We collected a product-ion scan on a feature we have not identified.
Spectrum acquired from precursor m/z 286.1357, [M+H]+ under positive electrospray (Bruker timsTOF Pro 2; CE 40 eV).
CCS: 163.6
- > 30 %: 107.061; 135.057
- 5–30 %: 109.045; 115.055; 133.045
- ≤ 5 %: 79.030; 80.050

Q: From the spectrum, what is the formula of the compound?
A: C16H16FN3O
Q: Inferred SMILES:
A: O=C(CCc1ccncn1)N1CCC1c1ccccc1F
Q: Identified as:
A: 1-[2-(2-fluorophenyl)azetidin-1-yl]-3-(pyrimidin-4-yl)propan-1-one
